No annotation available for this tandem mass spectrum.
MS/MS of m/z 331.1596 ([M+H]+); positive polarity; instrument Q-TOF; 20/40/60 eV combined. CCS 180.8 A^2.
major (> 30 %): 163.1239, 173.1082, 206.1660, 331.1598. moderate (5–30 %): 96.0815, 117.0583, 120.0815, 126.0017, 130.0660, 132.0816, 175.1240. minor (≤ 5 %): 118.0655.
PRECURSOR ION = C17H23N4OS+
FRAGMENTS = 206.1660 C12H20N3+, 173.1082 C11H13N2+, 163.1239 C10H15N2+
FORMULA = C17H22N4OS
RDBE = 9
GROUPS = tertiary amine; urea; pyridine; pyrrolidine; thiophene
SMILES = CN(CC1CCN(C)C1c1cccnc1)C(=O)Nc1ccsc1
NAME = 3-methyl-3-{[(2R,3S)-1-methyl-2-(pyridin-3-yl)pyrrolidin-3-yl]methyl}-1-(thiophen-3-yl)urea
